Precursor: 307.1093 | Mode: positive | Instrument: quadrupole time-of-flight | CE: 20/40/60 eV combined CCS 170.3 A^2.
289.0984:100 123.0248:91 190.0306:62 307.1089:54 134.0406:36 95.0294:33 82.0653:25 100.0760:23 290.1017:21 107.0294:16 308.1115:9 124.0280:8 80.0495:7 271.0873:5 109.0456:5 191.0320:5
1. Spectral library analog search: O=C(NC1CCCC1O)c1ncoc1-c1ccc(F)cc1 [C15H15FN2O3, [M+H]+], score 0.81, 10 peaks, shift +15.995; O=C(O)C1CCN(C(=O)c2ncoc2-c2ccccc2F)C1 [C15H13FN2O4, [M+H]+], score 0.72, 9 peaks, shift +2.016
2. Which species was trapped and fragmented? [M+H]+
3. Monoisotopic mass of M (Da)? 306.1016
4. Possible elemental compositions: C15H15FN2O4 (+1.4 ppm), C10H16ClFN6O2 (+4.2 ppm), C10H15F5N2O3 (+5.7 ppm), C15H15F5O (-7.5 ppm), C8H20F2N4O2S2 (+8.0 ppm); 54 CHNOPSFCl formulas within 10 ppm
5. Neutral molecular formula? C15H15FN2O4
6. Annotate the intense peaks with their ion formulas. 289.0984 C15H14FN2O3+, 190.0306 C10H5FNO2+, 134.0406 C8H5FN+
7. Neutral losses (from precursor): H2O (water) to 289.0984
8. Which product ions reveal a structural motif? 109.0456 = fluorobenzyl
9. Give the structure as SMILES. O=C(c1cc(-c2ccc(F)cc2)on1)N1CC(O)CC1CO
